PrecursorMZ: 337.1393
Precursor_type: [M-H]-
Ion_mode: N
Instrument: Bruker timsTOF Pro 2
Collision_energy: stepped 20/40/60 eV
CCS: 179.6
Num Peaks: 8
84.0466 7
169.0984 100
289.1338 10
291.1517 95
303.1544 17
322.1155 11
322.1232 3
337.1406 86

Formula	C17H23FN2O2S
Fragments	322.1155 C16H19FN2O2S-; 291.1517 C16H20FN2O2-; 169.0984 C8H13N2O2-
Smiles	CCC(C(=O)NCc1ccc(F)cc1CSC)N1CCCC1=O
